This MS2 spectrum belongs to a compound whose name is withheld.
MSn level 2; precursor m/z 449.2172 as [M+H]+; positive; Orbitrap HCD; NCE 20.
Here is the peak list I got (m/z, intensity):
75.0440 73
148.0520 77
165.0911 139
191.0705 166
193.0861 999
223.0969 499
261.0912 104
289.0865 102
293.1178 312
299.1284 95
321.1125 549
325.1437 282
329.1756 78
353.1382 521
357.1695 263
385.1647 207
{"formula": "C24H32O8", "smiles": "C=CCC12C=C(OC)C(=O)C(OC)(OC)C1C1C(C=CC)=CC2(OC)C(=O)C1(OC)OC", "name": "Isoasatone A"}
